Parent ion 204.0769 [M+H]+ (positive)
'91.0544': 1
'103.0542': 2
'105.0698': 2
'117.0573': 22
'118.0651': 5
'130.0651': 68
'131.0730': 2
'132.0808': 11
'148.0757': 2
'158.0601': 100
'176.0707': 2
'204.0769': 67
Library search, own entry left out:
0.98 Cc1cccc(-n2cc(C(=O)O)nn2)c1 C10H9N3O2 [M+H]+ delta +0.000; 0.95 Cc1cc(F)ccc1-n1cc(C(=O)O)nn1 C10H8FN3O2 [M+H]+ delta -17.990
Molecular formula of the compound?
C10H9N3O2
Give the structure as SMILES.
Cc1ccc(-n2cc(C(=O)O)nn2)cc1
Best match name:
1-(4-methylphenyl)-1H-1,2,3-triazole-4-carboxylic acid
Instrument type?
Orbitrap ID-X
Energy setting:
20% (normalized)
